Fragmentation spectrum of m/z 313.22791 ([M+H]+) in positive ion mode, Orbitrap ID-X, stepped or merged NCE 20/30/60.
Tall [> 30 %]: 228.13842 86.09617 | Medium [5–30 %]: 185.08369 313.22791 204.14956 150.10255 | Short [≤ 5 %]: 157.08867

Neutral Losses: C5H11N (piperidine) to 228.13842
Formula: C20H28N2O
Smiles: CCCCc1ccc2[nH]c(C)c(CN3CCCCC3)c(=O)c2c1
